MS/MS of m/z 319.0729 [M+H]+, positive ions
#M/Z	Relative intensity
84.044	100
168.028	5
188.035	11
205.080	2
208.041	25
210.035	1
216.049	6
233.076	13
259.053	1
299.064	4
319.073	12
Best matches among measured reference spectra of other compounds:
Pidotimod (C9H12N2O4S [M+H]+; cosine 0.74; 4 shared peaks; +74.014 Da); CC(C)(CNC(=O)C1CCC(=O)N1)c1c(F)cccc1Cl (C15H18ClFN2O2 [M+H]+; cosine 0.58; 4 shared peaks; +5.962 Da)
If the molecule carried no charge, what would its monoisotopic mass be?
318.0650
Which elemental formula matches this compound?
C13H13F3N2O2S
So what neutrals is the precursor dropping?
FH (hydrogen fluoride) to 299.064
Structure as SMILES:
Cc1ccc(NC(=O)C2CCC(=O)N2)c(SC(F)(F)F)c1
MS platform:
Bruker timsTOF Pro 2
Collision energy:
20 eV
CCS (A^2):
172.7
